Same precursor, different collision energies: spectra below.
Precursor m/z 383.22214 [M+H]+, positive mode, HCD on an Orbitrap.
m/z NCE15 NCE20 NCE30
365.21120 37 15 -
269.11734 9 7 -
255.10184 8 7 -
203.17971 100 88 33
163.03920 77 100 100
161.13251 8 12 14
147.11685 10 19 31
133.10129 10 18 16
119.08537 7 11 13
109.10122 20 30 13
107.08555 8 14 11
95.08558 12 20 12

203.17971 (C15H23+) dominates at low energy and 163.03920 (C9H7O3+) at high energy.
Neutral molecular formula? C24H30O4
Which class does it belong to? Phenylpropanoids and polyketides > Coumarins and derivatives
Structural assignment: C12CCC(=C)C(COc3ccc4ccc(=O)oc4c3)C1(C)CCC(O)C2(C)C
Substance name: Gummosin
Which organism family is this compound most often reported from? Apiaceae
